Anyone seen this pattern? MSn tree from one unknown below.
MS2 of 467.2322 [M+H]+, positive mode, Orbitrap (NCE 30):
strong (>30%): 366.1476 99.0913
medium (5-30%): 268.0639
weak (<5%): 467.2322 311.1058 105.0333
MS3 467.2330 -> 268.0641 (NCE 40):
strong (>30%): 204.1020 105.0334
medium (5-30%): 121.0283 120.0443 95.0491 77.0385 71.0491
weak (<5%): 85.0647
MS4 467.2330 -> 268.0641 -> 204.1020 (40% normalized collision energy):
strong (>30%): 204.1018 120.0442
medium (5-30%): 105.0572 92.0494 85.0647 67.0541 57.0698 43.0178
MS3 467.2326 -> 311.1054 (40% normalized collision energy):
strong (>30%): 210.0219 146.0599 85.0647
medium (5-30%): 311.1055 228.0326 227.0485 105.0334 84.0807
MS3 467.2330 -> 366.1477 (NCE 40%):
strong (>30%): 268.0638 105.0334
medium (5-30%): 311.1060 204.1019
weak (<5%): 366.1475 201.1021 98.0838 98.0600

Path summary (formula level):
C22H35N4O5S+ -(C10H21N3O)-> C12H14NO4S+
C22H35N4O5S+ -(C8H16N2O)-> C14H19N2O4S+
C22H35N4O5S+ -(C5H11NO)-> C17H24N3O4S+
{"formula": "C22H34N4O5S", "smiles": "CCC(C)NC(=O)CN1CCN(C(=O)c2ccc(S(=O)(=O)NCC3CCCO3)cc2)CC1"}
